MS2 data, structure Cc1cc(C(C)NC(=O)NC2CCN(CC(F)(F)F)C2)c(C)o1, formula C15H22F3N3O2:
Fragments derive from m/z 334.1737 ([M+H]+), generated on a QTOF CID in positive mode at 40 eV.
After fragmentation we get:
m/z, Relative intensity (%)
123.0810, 100.0
152.0687, 46.9
195.0744, 16.9
169.0958, 13.9
110.0220, 4.7
95.0867, 4.6
167.0432, 3.5
150.0534, 2.6
95.0499, 2.5
